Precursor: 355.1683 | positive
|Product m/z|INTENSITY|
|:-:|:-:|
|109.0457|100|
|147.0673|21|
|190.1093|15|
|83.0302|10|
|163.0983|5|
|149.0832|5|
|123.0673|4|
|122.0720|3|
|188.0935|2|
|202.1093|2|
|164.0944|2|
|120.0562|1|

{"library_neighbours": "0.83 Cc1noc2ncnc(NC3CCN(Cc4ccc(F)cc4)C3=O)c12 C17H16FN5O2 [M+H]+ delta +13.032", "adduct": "[M+H]+", "candidate_formulas": "C20H22F4O (+1.0 ppm), C18H19FN6O (+1.7 ppm), C11H27N6O3PS (+2.1 ppm), C14H28Cl2N4O2 (+5.9 ppm), C10H20F2N8O4 (+9.8 ppm); 61 CHNOPSFCl formulas within 10 ppm", "formula": "C18H19FN6O", "fragments": "109.0457 C7H6F+", "diagnostic_ions": "109.0457 = fluorobenzyl", "rdbe": "12", "groups": "lactam, benzene ring, pyrazole, pyrimidine, aryl fluoride", "smiles": "Cc1nc(NC2CCN(Cc3ccc(F)cc3)C2=O)c2cnn(C)c2n1", "name": "3-({1,6-dimethyl-1H-pyrazolo[3,4-d]pyrimidin-4-yl}amino)-1-[(4-fluorophenyl)methyl]pyrrolidin-2-one", "instrument": "Bruker timsTOF Pro 2", "collision_energy": "60 eV", "ccs": "187.6"}
